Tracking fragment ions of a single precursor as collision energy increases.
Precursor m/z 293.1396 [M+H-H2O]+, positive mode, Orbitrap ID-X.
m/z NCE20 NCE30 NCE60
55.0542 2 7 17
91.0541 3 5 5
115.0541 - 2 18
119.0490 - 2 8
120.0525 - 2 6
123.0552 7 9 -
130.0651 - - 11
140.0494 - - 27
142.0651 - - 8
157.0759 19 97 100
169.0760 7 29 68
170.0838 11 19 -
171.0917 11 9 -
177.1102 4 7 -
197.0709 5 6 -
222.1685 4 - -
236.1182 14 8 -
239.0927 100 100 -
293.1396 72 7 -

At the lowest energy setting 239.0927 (C13H11N4O+) is the base peak; at the highest, 157.0759 (C10H9N2+) is.
Key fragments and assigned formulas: 239.0927 C13H11N4O+; 171.0917 C11H11N2+; 170.0838 C11H10N2+; 169.0760 C11H9N2+; 157.0759 C10H9N2+; 140.0494 C10H6N+; 55.0542 C4H7+. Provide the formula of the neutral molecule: C17H18N4O2. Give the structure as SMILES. OC(c1ccccc1)c1cnn(Cc2nc(CC3CC3)no2)c1.
